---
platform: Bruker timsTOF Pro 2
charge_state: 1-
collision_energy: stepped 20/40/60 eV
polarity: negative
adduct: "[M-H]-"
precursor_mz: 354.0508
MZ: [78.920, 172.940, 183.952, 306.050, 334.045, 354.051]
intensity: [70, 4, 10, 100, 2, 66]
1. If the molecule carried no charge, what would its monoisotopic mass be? 355.0583
2. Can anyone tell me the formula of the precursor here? C16H18BrFNO2-
3. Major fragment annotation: 306.050 C15H17BrNO-, 172.940 C6H3BrF-, 78.920 Br-
4. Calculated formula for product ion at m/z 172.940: C6H3BrF-
5. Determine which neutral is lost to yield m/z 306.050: CHFO
6. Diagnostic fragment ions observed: 78.920 = bromide
7. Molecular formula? C16H19BrFNO2
8. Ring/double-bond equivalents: 7
9. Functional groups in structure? carboxylic acid; tertiary amine; benzene ring; pyrrolidine; aryl fluoride; aryl bromide
10. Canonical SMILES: O=C(O)C1CC2CCCCC2N1Cc1ccc(Br)cc1F
